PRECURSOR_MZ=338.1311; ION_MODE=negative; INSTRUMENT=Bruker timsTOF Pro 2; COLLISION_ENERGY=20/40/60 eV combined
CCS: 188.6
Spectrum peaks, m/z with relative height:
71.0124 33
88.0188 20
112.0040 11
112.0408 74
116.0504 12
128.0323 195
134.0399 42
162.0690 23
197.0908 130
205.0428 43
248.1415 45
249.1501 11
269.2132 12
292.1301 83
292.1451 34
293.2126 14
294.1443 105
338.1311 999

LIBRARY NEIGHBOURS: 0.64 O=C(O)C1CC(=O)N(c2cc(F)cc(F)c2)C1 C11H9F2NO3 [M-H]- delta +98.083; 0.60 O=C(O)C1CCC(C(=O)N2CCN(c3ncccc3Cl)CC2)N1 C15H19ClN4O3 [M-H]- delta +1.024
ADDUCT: [M-H]-
NEUTRAL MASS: 339.1394
FORMULA: C16H19F2N3O3
FRAGMENTS: 294.1443 C15H18F2N3O-; 292.1301 C15H16F2N3O-; 197.0908 C10H11F2N2-; 128.0323 C6H4F2N-; 112.0408 C5H6NO2-; 71.0124 C3H3O2-
SMILES: O=C(O)C1CCC(C(=O)N2CCN(c3cc(F)ccc3F)CC2)N1
